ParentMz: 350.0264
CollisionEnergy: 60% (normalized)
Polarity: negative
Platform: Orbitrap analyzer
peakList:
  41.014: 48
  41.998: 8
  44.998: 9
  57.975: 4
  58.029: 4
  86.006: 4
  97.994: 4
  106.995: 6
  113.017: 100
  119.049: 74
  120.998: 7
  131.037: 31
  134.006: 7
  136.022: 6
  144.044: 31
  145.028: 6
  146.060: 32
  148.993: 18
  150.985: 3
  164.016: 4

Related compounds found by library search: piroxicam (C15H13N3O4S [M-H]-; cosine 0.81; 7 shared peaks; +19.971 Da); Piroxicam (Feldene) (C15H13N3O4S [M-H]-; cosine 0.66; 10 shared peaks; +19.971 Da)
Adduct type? [M-H]-
Candidate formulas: C13H15ClFNO5S (-1.9 ppm), C19H11Cl2N3 (+1.9 ppm), C14H13N3O4S2 (-3.1 ppm), C14H10FN3O5S (+3.3 ppm), C14H5N7O5 (-4.4 ppm); 57 CHNOPSFCl formulas within 5 ppm
Deduce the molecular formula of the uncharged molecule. C14H13N3O4S2
Class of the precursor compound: Organoheterocyclic compounds / Benzothiazines
Write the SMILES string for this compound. Cc1cnc(NC(=O)C2=C(O)c3ccccc3S(=O)(=O)N2C)s1
Name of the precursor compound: meloxicam
